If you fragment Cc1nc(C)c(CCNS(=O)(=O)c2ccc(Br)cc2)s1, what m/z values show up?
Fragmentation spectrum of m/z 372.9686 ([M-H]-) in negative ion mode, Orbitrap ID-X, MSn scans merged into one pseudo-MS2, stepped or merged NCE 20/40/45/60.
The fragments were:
233.9227  1.00; 78.9187  0.74; 372.9686  0.68; 218.9120  0.24; 111.0146  0.11; 169.9609  0.09; 85.0113  0.09; 110.0070  0.07; 126.0382  0.07; 170.9450  0.04; 96.9294  0.03
